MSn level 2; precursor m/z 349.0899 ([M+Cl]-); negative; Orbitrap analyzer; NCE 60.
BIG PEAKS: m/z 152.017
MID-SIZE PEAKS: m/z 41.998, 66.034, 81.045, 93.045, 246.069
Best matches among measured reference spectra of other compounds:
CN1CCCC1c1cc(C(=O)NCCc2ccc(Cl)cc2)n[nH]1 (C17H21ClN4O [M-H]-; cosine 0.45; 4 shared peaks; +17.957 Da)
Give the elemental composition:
C16H18N4OS
Main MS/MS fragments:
152.017 C7H6NOS-, 81.045 C4H5N2-, 66.034 C4H4N-
Which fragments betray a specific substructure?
41.998 = cyanate
Can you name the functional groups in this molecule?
amide; thiophene; imidazole
Predicted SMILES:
O=C(CC(c1ccsc1)n1cccc1)NCCc1cnc[nH]1
